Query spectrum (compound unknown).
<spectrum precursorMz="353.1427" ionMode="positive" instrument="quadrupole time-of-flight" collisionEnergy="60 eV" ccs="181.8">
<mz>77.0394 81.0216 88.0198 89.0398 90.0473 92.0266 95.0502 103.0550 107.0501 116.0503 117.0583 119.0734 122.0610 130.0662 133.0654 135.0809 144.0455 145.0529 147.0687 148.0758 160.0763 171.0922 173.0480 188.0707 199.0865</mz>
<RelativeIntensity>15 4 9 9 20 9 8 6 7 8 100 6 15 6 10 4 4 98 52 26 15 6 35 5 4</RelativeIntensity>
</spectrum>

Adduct [M+H]+ -> M = 353.1427 - 1.0073 = 352.1354 Da
Accurate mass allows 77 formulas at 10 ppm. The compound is C16H18F2N4O3 (+2.1 ppm, 9 rings plus double bonds).
The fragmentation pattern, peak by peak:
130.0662 C6H9FNO+, loss of C10H10FN3O2
116.0503 C5H7FNO+, loss of C11H12FN3O2
89.0398 C4H6FO+, loss of C12H13FN4O2
88.0198 C3H3FNO+, loss of C13H16FN3O2
77.0394 C3H6FO+, loss of C13H13FN4O2
Thus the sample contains 4-[(3S)-3-(difluoromethoxy)pyrrolidine-1-carbonyl]-1-(4-methoxyphenyl)-5-methyl-1H-1,2,3-triazole (C16H18F2N4O3), drawn as COc1ccc(-n2nnc(C(=O)N3CCC(OC(F)F)C3)c2C)cc1.
